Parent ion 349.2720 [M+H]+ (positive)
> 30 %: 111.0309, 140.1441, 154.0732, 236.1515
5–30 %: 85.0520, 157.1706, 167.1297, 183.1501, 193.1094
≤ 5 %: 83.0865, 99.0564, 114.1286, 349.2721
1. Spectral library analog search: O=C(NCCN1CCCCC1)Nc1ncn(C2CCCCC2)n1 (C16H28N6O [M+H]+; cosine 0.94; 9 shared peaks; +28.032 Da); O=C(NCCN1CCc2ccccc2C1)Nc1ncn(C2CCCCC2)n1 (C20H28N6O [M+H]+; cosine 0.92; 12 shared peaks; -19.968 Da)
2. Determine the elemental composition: C18H32N6O
3. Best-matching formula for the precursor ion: C18H33N6O+
4. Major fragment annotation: 236.1515 C11H18N5O+; 193.1094 C9H13N4O+; 154.0732 C5H8N5O+; 140.1441 C9H18N+; 111.0309 C3H3N4O+
5. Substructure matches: tertiary amine; urea; piperidine
6. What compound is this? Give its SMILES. C(CN1CCCCC1CC)NC(=O)Nc1ncn(C2CCCCC2)n1
7. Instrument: Bruker timsTOF Pro 2
8. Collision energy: 40 eV
9. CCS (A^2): 194.8
